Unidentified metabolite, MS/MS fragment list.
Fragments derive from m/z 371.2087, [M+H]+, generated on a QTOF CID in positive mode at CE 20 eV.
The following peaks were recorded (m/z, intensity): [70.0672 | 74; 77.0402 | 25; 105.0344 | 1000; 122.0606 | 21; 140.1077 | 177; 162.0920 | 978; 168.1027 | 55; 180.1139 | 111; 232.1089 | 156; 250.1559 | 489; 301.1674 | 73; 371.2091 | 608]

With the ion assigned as [M+H]+, the free molecule has mass 371.2087 - 1.0073 = 370.2014.
Entry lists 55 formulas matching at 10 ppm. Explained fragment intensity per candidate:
C17H27FN4O4 -0.6 ppm, 98%
C13H26N10OS +0.7 ppm, 98%
C20H26N4O3 +2.5 ppm, 98%
Tie-break: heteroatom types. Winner C20H26N4O3 (+2.5 ppm, RDBE 10); runner-up C17H27FN4O4 needs more element kinds.
Assigned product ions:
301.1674 C16H21N4O2+, loss of C4H6O
250.1559 C13H20N3O2+, loss of C7H7NO
232.1089 C12H14N3O2+, loss of C8H13NO
180.1139 C9H14N3O+, loss of C11H13NO2
162.0920 C10H12NO+, loss of C10H15N3O2
140.1077 C8H14NO+, loss of C12H13N3O2
105.0344 C7H5O+, loss of C13H22N4O2; benzoyl
Result: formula C20H26N4O3, SMILES CC(C)C(=O)N1CCCC1c1nc(C(C)(C)NC(=O)c2ccccc2)no1
Any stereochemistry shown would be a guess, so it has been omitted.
